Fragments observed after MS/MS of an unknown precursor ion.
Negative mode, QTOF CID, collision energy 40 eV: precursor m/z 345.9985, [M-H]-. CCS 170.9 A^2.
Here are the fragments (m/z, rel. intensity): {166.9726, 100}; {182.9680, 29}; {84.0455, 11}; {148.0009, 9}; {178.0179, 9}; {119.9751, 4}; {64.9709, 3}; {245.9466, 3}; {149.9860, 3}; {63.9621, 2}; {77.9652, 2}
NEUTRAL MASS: 347.0053
FRAGMENTS: 178.0179 C5H8NO4S-; 166.9726 C8H4ClS-; 84.0455 C4H6NO-
FORMULA: C13H14ClNO4S2
RDBE: 7
GROUPS: alcohol; sulfonamide; benzene ring; thiophene; aryl chloride
SMILES: O=S(=O)(NC1(CO)CCOC1)c1sc2ccccc2c1Cl
